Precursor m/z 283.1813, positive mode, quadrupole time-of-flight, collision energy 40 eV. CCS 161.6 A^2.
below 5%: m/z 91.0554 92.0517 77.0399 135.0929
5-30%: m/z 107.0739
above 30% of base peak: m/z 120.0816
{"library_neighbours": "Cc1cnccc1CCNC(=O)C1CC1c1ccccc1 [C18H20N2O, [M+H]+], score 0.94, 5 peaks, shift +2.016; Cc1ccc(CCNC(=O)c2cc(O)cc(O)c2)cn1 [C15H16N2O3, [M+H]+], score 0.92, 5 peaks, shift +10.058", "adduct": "[M+H]+", "candidate_formulas": "C15H23FN2O2 (-1.2 ppm), C18H22N2O (+2.9 ppm), C17H27ClO (-3.6 ppm); 14 CHNOPSFCl formulas within 10 ppm", "formula": "C18H22N2O", "fragments": "120.0816 C8H10N+, 107.0739 C7H9N+, 91.0554 C7H7+", "groups": "amide, benzene ring, pyridine", "smiles": "CCC(C(=O)NCCc1ccc(C)nc1)c1ccccc1"}
